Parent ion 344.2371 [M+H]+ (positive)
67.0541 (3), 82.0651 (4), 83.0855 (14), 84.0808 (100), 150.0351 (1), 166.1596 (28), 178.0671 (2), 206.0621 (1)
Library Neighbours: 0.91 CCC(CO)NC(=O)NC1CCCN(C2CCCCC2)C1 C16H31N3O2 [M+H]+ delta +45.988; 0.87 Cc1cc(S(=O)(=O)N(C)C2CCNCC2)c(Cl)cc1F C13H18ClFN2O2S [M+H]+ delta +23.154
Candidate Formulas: C17H30F5N (-0.1 ppm), C25H29N (-0.5 ppm), C17H33N3O2S (+1.4 ppm), C17H30FN3O3 (+7.9 ppm), C14H29N7O3 (-9.8 ppm); 17 CHNOPSFCl formulas within 10 ppm
Formula: C17H33N3O2S
Groups: secondary amine, tertiary amine, sulfonamide, piperidine
Name: 1-cyclohexyl-N-(1-methanesulfonylpiperidin-4-yl)piperidin-3-amine
Smiles: C1C(NC2CCN(S(C)(=O)=O)CC2)CCCN1C1CCCCC1
Instrument: Bruker timsTOF Pro 2
Collision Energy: 60 eV
Ccs: 176.8
